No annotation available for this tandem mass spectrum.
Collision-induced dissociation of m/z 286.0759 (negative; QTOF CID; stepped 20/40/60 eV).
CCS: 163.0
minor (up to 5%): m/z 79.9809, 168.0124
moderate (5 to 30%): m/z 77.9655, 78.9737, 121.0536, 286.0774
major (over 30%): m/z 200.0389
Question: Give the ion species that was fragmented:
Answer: [M-H]-
Question: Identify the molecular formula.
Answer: C12H17NO5S
Question: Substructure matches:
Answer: carboxylic acid; methoxy; sulfonamide; benzene ring
Question: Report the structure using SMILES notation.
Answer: COc1ccc(C)cc1S(=O)(=O)NCCCC(=O)O
